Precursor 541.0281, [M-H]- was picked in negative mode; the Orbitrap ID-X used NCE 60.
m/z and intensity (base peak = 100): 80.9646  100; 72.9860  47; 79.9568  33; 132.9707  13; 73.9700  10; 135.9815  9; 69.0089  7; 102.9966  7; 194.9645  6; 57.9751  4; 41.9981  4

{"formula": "C18H18N6O8S3", "name": "Cefonicid", "smiles": "S1CC(CSc2nnnn2CS(=O)(=O)O)=C(C(=O)O)N2C(=O)C(NC(=O)C(O)c3ccccc3)C12"}
